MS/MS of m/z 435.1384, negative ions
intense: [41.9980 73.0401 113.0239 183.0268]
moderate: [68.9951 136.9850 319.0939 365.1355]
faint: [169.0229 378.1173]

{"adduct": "[M-H]-", "formula": "C18H23F3N2O7", "precursor_ion": "C18H22F3N2O7-", "fragments": "378.1173 C16H19F3NO6-; 365.1355 C17H21N2O7-; 319.0939 C15H15N2O6-; 136.9850 C4F3O2-; 113.0239 C5H5O3-; 73.0401 C2H5N2O-; 68.9951 CF3-; 41.9980 CNO-", "smiles": "CCOC(=O)C1C(c2cc(OC)c(OC)c(OC)c2)NC(=O)N(C)C1(O)C(F)(F)F", "instrument": "Orbitrap ID-X", "collision_energy": "NCE 20%"}
